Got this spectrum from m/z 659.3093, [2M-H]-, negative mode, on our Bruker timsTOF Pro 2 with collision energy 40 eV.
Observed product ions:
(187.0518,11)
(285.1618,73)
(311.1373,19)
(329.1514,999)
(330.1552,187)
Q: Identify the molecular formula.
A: C18H22N2O4
Q: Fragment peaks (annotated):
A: 329.1514 C18H21N2O4-, 285.1618 C17H21N2O2-
Q: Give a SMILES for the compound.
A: CC(C)CC(CNC(=O)c1cccc(-c2cnco2)c1)CC(=O)O
